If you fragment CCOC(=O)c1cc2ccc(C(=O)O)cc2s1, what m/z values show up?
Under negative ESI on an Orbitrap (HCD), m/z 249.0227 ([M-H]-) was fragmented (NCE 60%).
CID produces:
# Big peaks (above 30% of base peak)
132.003
# Mid-size peaks (5-30%)
44.998,134.990,147.998
# Small peaks (below 5%)
205.032
